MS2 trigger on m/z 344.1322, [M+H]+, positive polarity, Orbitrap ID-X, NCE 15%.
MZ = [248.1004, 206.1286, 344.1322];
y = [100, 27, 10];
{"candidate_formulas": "C11H23ClFN5O2S (+1.2 ppm), C14H16F3N5O2 (-2.0 ppm), C15H20F2N3O2P (-3.5 ppm), C9H19F6N5S (-4.7 ppm); 28 CHNOPSFCl formulas within 5 ppm", "formula": "C14H16F3N5O2", "precursor_ion": "C14H17F3N5O2+", "smiles": "FC(F)(F)c1nnc(CN2CCCC(COc3ncccn3)C2)o1"}
